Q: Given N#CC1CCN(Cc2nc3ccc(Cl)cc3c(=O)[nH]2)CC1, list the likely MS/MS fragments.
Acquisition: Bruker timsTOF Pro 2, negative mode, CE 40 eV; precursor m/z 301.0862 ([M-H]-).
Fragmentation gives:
| m/z | INTENSITY |
| :--- | :--- |
| 192.0096 | 100 |
| 301.0862 | 58 |
| 193.0170 | 48 |
| 220.0282 | 28 |
| 218.0128 | 15 |
| 232.0281 | 9 |
| 179.0016 | 6 |
| 208.0288 | 6 |
